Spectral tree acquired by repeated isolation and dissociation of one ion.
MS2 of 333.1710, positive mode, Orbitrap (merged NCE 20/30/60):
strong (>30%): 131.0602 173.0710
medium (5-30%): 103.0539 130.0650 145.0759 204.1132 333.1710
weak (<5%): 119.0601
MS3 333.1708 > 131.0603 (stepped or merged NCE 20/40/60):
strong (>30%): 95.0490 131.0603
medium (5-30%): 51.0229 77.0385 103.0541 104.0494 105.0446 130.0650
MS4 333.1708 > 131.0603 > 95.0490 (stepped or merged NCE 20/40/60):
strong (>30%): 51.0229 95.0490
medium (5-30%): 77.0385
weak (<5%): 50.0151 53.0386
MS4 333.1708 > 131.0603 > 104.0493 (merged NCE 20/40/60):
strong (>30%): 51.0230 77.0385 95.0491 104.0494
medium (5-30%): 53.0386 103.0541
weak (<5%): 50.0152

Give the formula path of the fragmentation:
C20H21N4O+ -(C12H14N2O)-> C8H7N2+ -(CHN)-> C7H6N+
Which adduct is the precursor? [M+H]+. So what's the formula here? C20H20N4O. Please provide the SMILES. CC(c1cccc(C#N)c1)N(C)C(=O)CCc1[nH]nc2ccccc12.
